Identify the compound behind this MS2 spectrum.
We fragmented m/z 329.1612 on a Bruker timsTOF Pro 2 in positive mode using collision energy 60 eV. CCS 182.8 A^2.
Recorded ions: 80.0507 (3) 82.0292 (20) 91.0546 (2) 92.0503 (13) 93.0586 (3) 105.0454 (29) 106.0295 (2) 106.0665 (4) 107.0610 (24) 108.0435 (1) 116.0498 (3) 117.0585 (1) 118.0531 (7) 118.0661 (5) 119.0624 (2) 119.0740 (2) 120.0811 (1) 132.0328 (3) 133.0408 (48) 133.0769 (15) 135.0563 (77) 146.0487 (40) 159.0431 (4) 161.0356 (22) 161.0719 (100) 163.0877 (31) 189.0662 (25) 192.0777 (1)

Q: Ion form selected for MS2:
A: [M+H]+
Q: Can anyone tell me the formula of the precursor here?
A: C17H21N4O3+
Q: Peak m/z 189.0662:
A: C10H9N2O2+
Q: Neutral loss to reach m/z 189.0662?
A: C7H12N2O
Q: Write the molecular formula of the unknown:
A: C17H20N4O3
Q: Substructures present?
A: amide, benzene ring, imidazole
Q: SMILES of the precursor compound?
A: c1c(C(=O)N(C)Cc2conc2CC)ccc2[nH]c(=O)n(CC)c12
